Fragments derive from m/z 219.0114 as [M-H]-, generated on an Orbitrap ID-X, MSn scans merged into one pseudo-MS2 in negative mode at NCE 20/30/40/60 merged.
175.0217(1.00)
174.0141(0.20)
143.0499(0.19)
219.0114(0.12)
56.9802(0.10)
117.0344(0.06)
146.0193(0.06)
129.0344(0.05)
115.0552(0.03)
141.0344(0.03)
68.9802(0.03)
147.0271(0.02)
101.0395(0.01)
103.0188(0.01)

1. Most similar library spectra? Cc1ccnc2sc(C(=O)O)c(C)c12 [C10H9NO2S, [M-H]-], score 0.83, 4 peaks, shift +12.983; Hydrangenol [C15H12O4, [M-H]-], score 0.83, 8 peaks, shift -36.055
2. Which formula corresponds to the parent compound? C11H8O3S
3. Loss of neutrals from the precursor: CO2 (carbon dioxide) to 175.0217
4. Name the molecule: 5-(4-Hydroxyphenyl)thiophene-2-carboxylic Acid
5. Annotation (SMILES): O=C(O)c1ccc(-c2ccc(O)cc2)s1
